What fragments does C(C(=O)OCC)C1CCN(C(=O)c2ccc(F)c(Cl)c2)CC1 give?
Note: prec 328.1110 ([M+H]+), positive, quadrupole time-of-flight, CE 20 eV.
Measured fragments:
# m/z  Intensity
83.0494  0.026
154.1226  0.028
156.9855  0.966
170.1181  0.037
238.0437  0.050
282.0696  0.233
328.1116  1.000
CCS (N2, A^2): 179.1
